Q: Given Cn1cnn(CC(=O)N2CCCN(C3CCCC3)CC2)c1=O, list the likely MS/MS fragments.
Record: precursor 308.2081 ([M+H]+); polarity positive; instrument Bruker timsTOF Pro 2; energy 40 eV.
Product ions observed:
**large, above 30% of base peak** 101.108 [C5H13N2+] 112.051 [C4H6N3O+] 139.051
**medium, 5-30%** 140.047 [C5H6N3O2+] 142.062 [C5H8N3O2+] 169.170 [C10H21N2+] 197.104 [C8H13N4O2+] 240.146 [C10H18N5O2+]
Ion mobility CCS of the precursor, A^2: 166.1
